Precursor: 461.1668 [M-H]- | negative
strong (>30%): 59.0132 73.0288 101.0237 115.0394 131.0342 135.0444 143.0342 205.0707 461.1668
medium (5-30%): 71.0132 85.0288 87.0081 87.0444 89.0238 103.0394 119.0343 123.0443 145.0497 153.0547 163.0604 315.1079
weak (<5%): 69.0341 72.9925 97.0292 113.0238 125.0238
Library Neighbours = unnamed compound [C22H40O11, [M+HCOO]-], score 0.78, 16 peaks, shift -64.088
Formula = C20H30O12
Class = Organic oxygen compounds / Organooxygen compounds
Np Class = Shikimates and Phenylpropanoids / Phenylethanoids (C6-C2)
Smiles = OC1C(O)C(C)OC(OCC2OC(OCCc3ccc(O)c(O)c3)C(O)C(O)C2O)C1O
Name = Forsythoside E
Instrument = Orbitrap ID-X
Collision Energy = merged NCE 20/45/60
